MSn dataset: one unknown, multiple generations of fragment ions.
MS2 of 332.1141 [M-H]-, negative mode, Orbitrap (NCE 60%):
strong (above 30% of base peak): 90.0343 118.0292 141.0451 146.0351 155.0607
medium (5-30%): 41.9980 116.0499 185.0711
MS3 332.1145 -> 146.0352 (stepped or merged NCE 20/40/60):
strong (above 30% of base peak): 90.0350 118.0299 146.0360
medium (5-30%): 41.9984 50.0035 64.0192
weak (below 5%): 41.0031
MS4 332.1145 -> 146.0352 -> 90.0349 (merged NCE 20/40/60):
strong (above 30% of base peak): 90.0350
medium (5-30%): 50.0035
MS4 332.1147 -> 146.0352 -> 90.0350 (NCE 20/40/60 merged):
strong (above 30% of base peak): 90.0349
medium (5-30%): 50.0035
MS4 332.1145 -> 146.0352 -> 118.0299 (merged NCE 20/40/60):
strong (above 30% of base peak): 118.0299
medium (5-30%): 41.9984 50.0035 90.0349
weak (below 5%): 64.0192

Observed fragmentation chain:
C18H14N5O2- -(C11H10N2O)-> C7H4N3O- -(CN2O)-> C6H4N-
C18H14N5O2- -(C11H10N2O)-> C7H4N3O- -(CN2O)-> C6H4N-
C18H14N5O2- -(C11H10N2O)-> C7H4N3O- -(N2)-> C7H4NO-
1. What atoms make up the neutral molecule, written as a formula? C18H15N5O2
2. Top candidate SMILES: O=C(NCCn1nnc2ccccc2c1=O)c1c[nH]c2ccccc12
